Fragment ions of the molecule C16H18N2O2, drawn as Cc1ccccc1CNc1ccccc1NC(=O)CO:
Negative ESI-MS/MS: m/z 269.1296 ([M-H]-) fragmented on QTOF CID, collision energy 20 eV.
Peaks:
intense [over 30%]	133.041 211.123 269.129
moderate [5 to 30%]	106.053 107.061 117.046 147.056 164.059
faint [up to 5%]	165.068 212.107
